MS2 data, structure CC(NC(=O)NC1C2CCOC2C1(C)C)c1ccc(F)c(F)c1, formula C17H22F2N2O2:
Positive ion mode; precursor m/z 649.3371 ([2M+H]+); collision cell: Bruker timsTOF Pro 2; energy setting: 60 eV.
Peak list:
125.0964 : 999 "C8H13O+"
142.1230 : 306 "C8H16NO+"
325.1723 : 104 "C17H23F2N2O2+"
185.1299 : 101 "C9H17N2O2+"
107.0858 : 94 "C8H11+"
97.0656 : 86 "C6H9O+"
Ion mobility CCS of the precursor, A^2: 251.3
